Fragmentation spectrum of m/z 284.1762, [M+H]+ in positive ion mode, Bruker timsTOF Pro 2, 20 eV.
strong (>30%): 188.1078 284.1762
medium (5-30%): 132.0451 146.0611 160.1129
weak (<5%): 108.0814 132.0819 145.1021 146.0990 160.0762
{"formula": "C17H21N3O", "precursor_ion": "C17H22N3O+", "smiles": "Cc1cc(C)n(Cc2cccc(NC(=O)C3CC3C)c2)n1"}
